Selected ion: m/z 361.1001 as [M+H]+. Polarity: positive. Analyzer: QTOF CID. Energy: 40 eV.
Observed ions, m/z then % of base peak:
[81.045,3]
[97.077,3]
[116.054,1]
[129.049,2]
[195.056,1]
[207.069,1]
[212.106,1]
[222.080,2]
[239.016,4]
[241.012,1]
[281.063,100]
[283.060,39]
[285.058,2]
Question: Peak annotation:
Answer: 281.063 C12H14ClN4S+, 239.016 C9H8ClN4S+
Question: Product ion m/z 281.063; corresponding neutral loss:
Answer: C4H4N2
Question: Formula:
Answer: C16H17ClN6S
Question: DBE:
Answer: 11
Question: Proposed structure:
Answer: Clc1cccc(-n2c(SCc3cn[nH]c3)nnc2N2CCCC2)c1
